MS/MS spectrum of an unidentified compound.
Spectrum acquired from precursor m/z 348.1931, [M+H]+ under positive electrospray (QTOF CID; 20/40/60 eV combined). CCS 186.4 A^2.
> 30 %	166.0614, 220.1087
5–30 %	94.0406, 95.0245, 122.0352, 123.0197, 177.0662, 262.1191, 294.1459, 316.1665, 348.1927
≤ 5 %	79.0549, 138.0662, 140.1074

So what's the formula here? C18H25N3O4. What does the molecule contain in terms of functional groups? amide; methoxy; morpholine. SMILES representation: c1nc(C(=O)N2CCOC3CCC(OC)CC32)cnc1OCC1CC1.
